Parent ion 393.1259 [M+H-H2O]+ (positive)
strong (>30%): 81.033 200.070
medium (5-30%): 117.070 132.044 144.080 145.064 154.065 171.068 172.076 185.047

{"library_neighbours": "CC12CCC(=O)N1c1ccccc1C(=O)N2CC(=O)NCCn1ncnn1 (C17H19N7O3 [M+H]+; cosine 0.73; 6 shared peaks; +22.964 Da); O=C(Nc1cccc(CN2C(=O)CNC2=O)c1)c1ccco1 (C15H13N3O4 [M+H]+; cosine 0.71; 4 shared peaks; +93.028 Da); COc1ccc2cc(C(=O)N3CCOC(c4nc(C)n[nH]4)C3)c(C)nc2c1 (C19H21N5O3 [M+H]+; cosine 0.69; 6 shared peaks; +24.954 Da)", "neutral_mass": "410.1300", "candidate_formulas": "C11H22ClF3N6O5 (-0.1 ppm), C15H16F6N6O (+0.5 ppm), C22H22N2O4S (-2.0 ppm); 101 CHNOPSFCl formulas within 5 ppm", "formula": "C22H22N2O4S", "fragments": "132.044 C8H6NO+", "smiles": "COc1ccccc1NC(=O)c1c(NC(=O)c2ccco2)sc2c1CCC(C)C2", "instrument": "Orbitrap ID-X", "collision_energy": "NCE 60%"}
